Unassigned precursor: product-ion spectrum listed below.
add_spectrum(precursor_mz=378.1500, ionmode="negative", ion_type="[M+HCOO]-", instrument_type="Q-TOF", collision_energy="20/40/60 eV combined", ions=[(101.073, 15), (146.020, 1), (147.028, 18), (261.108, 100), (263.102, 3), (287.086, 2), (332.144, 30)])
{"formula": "C17H23N3O2S", "smiles": "c12ccccc1c(CCNC(=O)C(C)(C)NC(=O)NCC)cs2"}
